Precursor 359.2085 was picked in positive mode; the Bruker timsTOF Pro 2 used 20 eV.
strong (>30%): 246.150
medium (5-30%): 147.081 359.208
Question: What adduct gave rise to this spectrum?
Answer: [M+H]+
Question: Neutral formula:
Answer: C19H26N4O3
Question: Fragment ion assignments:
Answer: 246.150 C15H20NO2+, 147.081 C10H11O+
Question: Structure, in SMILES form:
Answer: CCn1c(C2CC(OC)CN2CCc2ccc3c(c2)CCO3)n[nH]c1=O
